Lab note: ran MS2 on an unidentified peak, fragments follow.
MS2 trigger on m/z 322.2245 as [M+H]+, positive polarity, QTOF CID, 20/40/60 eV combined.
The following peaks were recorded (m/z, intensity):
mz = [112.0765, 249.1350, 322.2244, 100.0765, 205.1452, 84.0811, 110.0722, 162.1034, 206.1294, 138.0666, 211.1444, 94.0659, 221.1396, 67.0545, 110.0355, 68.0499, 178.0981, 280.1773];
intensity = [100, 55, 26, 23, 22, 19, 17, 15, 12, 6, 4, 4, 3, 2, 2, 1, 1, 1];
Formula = C16H27N5O2
Name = N4-(1-ethyl-1H-pyrazol-4-yl)-N1-methyl-N1-(propan-2-yl)piperidine-1,4-dicarboxamide
Smiles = O=C(N1CCC(C(=O)Nc2cnn(CC)c2)CC1)N(C)C(C)C
